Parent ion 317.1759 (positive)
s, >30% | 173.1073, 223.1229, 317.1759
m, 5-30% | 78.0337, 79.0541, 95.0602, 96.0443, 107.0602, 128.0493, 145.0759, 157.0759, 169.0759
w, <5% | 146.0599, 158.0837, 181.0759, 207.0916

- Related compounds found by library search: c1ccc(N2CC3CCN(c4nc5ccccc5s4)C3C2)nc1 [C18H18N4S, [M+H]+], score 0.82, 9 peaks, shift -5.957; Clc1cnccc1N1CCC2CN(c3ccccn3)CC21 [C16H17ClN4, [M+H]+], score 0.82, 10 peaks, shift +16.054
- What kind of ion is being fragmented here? [M+H]+
- Neutral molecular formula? C20H20N4
- SMILES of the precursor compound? c1ccc(N2CC3CCN(c4nccc5ccccc45)C3C2)nc1
- Instrument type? Orbitrap ID-X, MSn scans merged into one pseudo-MS2
- Energy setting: NCE 20/40/45/60 merged
